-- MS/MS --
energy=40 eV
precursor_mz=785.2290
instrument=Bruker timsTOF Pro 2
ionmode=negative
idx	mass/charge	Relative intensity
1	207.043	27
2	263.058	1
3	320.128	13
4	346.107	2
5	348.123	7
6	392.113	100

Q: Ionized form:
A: [2M-H]-
Q: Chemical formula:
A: C20H18F3NO4
Q: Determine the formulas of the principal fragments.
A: 207.043 C12H6F3-
Q: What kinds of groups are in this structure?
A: carboxylic acid, amide, benzene ring, aryl fluoride
Q: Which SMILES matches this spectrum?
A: c1cc(C(=O)N(CC(=O)O)C2CCOCC2)ccc1-c1cc(F)c(F)c(F)c1
Q: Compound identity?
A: 2-[N-(oxan-4-yl)-1-{3',4',5'-trifluoro-[1,1'-biphenyl]-4-yl}formamido]acetic acid
